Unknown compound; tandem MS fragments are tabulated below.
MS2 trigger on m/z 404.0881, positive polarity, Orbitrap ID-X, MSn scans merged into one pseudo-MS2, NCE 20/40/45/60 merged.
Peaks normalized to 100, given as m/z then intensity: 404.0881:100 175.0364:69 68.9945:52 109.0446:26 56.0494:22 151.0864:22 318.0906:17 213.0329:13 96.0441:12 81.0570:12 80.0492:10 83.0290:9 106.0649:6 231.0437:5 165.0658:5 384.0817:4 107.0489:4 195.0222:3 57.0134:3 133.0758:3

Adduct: [M+H]+
Formula: C16H16F3N3O4S
Smiles: O=C1NCCCn2cc(S(=O)(=O)NCc3ccc(OC(F)(F)F)cc3)cc21
Name: 1-OXO-N-{[4-(TRIFLUOROMETHOXY)PHENYL]METHYL}-1H,2H,3H,4H,5H-PYRROLO[1,2-A][1,4]DIAZEPINE-8-SULFONAMIDE
